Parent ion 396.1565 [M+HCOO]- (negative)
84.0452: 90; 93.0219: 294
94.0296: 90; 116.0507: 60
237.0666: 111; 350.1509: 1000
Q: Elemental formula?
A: C20H21N3O3
Q: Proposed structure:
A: O=C1CCCN1CCC1CN(C(=O)c2cc[nH]c(=O)c2)c2ccccc21
Q: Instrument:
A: Orbitrap ID-X, MSn scans merged into one pseudo-MS2
Q: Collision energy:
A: stepped or merged NCE 15/20/40/60
